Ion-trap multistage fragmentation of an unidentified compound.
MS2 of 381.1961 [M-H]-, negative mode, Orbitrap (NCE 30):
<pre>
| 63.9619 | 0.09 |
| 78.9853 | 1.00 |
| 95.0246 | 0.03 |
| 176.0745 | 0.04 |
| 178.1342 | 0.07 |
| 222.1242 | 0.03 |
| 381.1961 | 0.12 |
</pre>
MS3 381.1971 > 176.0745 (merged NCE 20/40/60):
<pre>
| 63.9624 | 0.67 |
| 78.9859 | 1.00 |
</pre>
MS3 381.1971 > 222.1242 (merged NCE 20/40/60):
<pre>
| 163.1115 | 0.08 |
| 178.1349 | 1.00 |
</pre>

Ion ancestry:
C18H29N4O3S- -(C11H15N3O)-> C7H14NO2S-
{"formula": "C18H30N4O3S", "smiles": "Cn1cc(NC(=O)N2CCCC(CS(C)(=O)=O)C2)c(C2CCCCC2)n1"}
